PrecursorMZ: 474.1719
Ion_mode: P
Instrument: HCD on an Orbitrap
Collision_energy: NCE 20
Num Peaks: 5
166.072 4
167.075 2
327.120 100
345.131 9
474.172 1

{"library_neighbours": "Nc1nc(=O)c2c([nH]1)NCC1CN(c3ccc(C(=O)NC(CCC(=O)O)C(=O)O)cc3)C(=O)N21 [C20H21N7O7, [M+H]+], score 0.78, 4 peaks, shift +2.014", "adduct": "[M+H]+", "candidate_formulas": "C19H26F3N7S2 (+0.6 ppm), C22H32ClNO6S (+1.6 ppm), C20H23N7O7 (-2.7 ppm), C29H25F2NOS (+4.5 ppm), C15H26F3N7O5S (-4.6 ppm); 128 CHNOPSFCl formulas within 5 ppm", "formula": "C20H23N7O7", "precursor_ion": "C20H24N7O7+", "neutral_losses": "C5H7NO3 (pyroglutamic acid) to 345.131", "class": "Pterins and derivatives", "groups": "carboxylic acid; amide; aniline nitrogen; benzene ring; pyrimidine", "smiles": "Nc1nc(=O)c2c([nH]1)NCC(CNc1ccc(C(=O)NC(CCC(=O)O)C(=O)O)cc1)N2C=O", "name": "Calcium levofolinate", "main_family": "Hominidae"}
